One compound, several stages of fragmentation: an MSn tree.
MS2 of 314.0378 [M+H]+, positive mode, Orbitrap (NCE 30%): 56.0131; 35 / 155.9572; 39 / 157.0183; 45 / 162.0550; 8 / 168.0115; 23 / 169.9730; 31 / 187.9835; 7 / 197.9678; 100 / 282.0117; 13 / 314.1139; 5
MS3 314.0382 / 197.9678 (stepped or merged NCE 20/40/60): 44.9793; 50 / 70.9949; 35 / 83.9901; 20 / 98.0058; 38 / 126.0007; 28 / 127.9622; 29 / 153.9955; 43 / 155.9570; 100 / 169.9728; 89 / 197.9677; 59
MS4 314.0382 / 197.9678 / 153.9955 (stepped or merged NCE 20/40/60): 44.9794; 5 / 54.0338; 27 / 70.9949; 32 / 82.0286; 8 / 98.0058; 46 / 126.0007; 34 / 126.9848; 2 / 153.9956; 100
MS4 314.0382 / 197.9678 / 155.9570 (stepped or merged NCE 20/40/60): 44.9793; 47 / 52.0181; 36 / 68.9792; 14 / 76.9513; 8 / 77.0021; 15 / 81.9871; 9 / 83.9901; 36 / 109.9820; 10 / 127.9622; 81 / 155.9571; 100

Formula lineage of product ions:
C10H12N5O3S2+, minus C3H8N4O gives C7H4NO2S2+, minus CS gives C6H4NO2S+
C10H12N5O3S2+, minus C3H8N4O gives C7H4NO2S2+, minus C2H2O gives C5H2NOS2+
So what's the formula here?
C10H11N5O3S2
Top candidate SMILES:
COC(=O)c1sccc1NC(=O)CSc1nnnn1C
